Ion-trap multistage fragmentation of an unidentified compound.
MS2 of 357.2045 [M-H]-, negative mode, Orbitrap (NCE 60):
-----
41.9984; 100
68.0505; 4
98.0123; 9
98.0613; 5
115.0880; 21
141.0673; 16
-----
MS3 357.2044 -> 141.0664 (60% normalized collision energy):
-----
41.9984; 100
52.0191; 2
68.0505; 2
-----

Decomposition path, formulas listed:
C18H25N6O2- -(C12H16N4)-> C6H9N2O2-
FORMULA: C18H26N6O2
SMILES: c1(C)ccnc(-n2ncc(NC(=O)NC(CCC)C(N)=O)c2CCC)c1
